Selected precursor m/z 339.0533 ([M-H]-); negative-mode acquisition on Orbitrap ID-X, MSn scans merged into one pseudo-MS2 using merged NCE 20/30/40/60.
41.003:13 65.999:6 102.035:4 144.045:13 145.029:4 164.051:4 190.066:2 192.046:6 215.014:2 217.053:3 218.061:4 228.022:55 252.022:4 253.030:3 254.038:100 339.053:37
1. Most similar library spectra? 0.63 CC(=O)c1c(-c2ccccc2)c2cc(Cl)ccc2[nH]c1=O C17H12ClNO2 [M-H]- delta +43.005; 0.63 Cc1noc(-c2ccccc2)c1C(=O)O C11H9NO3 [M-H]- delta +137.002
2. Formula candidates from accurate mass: C16H9FN4O4 (-0.6 ppm), C11H10ClFN8O2 (+1.9 ppm), C18H13ClN2O3 (-2.6 ppm), C11H18ClFN4OS2 (+3.3 ppm), C10H15Cl2FN6O2 (-3.5 ppm); 58 CHNOPSFCl formulas within 5 ppm
3. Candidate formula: C18H13ClN2O3
4. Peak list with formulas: 228.022 C13H7ClNO-, 192.046 C13H6NO-, 65.999 C3NO-
5. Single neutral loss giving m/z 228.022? C5H5NO2
6. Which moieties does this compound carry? amide, ketone, benzene ring, aryl chloride
7. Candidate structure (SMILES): Cc1cc(C(=O)Nc2ccc(Cl)cc2C(=O)c2ccccc2)on1
